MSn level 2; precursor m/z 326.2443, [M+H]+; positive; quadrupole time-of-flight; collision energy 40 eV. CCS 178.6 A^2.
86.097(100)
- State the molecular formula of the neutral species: C17H31N3O3
- Annotate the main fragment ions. 86.097 C5H12N+
- 2D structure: C(C)N(CC)CC(=O)N1CCN(C(=O)CC2CCOCC2)CC1
